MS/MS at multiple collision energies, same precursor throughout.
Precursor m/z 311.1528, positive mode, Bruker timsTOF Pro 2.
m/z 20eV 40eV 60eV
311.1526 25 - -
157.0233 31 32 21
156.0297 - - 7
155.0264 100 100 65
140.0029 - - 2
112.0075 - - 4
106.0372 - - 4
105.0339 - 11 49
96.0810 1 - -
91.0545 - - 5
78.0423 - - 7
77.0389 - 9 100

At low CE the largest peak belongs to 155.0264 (C8H8ClO+); by high CE, 77.0389 (C6H5+) is largest.
1. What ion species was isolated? [M+H]+
2. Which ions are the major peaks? 155.0264 C8H8ClO+, 105.0339 C7H5O+, 77.0389 C6H5+
3. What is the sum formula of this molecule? C16H23ClN2O2
4. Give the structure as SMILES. COc1ccc(CN2CCCC(CNC(C)=O)C2)cc1Cl
